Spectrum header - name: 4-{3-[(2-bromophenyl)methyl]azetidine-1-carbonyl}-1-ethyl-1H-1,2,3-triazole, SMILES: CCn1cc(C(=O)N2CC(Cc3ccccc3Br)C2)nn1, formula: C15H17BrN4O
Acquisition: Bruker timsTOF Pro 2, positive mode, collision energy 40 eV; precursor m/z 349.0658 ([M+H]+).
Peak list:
abundant (>30%)	129.070 [C10H9+],130.078 [C10H10+],168.965 [C7H6Br+]
less abundant (5-30%)	68.014 [C3H2NO+],80.050 [C5H6N+],82.030 [C4H4NO+],96.045 [C5H6NO+],115.055 [C9H7+],123.092,124.051 [C5H6N3O+]
low abundance (<5%)	109.077
CCS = 255.5
